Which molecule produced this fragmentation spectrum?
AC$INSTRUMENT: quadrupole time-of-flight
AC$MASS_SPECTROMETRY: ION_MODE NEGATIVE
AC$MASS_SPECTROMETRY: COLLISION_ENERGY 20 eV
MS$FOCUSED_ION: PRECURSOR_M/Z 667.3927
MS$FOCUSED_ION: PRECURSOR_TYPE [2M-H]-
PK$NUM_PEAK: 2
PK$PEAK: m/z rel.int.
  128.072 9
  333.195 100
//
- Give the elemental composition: C17H26N4O3
- Which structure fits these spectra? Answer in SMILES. Cn1cc(NC(=O)N2CCC(C)(C(=O)O)C2)c(C2CCCCC2)n1
